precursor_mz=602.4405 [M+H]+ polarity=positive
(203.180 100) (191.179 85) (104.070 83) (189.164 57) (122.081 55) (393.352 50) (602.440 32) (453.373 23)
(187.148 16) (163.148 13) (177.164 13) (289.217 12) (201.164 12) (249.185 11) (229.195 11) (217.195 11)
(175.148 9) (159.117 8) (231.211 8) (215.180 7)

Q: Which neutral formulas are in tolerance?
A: C28H62F2N5O2PS (+0.4 ppm), C26H57F2N7O6 (-1.0 ppm), C36H59NO6 (-1.7 ppm), C28H59F3N5O3P (+4.1 ppm), C37H57F2NO3 (+4.3 ppm); 50 CHNOPSFCl formulas within 5 ppm
Q: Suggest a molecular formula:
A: C36H59NO6
Q: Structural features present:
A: ester, alcohol, primary amine, steroid-type tetracycle
Q: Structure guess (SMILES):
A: O(C(C)=O)C1CCC2(C)C(CCC3(C)C2CCC2C4C(C(=C)C)CCC4(C(=O)OCC(N)(CO)CO)CCC23C)C1(C)C
Q: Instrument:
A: Orbitrap ID-X
Q: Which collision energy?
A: NCE 20
